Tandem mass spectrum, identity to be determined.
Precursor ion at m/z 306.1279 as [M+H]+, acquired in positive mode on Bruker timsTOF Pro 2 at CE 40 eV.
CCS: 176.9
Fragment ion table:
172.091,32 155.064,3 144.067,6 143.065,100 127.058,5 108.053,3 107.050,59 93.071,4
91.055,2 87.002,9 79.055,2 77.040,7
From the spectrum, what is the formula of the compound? C15H19N3O2S. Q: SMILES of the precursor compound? CC(C)(C)c1nnc(CNC(=O)Cc2cccc(O)c2)s1. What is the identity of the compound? N-[(5-tert-butyl-1,3,4-thiadiazol-2-yl)methyl]-2-(3-hydroxyphenyl)acetamide.
